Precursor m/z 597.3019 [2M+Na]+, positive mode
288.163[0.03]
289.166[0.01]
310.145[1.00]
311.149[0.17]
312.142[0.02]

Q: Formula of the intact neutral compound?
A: C14H25NO3S
Q: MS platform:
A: Bruker timsTOF Pro 2
Q: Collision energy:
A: 20 eV
Q: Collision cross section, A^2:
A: 258.5
